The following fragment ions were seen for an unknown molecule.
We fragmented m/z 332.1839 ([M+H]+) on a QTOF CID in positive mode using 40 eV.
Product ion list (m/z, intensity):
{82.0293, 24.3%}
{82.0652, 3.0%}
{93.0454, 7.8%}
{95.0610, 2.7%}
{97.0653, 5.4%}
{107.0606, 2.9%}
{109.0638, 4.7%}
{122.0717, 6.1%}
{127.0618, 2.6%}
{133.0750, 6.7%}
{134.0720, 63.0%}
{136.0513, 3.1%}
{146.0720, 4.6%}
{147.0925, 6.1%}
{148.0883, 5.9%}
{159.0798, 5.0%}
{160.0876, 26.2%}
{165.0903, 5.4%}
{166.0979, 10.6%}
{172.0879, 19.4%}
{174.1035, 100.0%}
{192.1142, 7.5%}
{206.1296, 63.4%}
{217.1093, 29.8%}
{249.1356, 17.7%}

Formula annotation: C15H21N7O2. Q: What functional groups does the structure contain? amide; methoxy; pyrrolidine; pyrimidine. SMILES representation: COC1CC(CNC(=O)c2cnnn2C)N(c2cc(C)ncn2)C1.
